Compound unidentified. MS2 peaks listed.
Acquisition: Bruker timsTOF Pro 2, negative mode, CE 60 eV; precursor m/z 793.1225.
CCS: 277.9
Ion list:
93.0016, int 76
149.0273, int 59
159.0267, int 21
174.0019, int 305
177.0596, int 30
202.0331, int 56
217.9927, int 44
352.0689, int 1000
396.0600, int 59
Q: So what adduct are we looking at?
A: [2M-H]-
Q: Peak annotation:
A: 352.0689 C16H18NO4S2-; 174.0019 C9H4NOS-; 93.0016 C2H5O2S-
Q: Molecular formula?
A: C17H19NO6S2
Q: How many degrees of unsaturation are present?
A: 9
Q: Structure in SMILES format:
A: CC(C(=O)Nc1ccc2sc(C(=O)O)cc2c1)S(=O)(=O)C1CCOCC1
